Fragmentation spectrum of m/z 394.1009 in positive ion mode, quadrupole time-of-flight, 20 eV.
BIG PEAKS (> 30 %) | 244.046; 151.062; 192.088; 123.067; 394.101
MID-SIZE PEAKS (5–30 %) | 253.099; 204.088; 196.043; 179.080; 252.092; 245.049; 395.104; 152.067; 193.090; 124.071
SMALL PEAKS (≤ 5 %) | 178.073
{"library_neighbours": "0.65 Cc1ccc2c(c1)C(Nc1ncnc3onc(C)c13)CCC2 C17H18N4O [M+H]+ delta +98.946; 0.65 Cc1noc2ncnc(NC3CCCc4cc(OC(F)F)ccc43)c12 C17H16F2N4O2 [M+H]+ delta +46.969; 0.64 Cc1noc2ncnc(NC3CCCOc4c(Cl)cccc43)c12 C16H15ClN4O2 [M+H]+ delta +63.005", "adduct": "[M+H]+", "neutral_mass": "393.0929", "candidate_formulas": "C16H11N9O4 (+0.6 ppm), C16H19N5O3S2 (+1.8 ppm), C18H18Cl2FN5 (+3.3 ppm); 165 CHNOPSFCl formulas within 10 ppm", "formula": "C16H19N5O3S2", "rdbe": "10", "smiles": "CSCCC(NS(=O)(=O)c1ccccc1)c1nc(-c2ccn(C)n2)no1"}
